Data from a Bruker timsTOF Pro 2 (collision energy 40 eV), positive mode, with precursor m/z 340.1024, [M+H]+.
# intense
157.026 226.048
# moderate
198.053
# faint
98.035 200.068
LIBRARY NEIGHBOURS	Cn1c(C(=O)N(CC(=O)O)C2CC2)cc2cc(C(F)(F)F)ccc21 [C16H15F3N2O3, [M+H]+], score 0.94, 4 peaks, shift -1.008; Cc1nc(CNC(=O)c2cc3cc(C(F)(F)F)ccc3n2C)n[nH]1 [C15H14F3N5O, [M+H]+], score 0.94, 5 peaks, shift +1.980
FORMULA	C14H12F3N5O2
PRECURSOR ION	C14H13F3N5O2+
GROUPS	amide; benzene ring; indole; trifluoromethyl
SMILES	Cn1c(C(=O)NCc2n[nH]c(=O)[nH]2)cc2cc(C(F)(F)F)ccc21
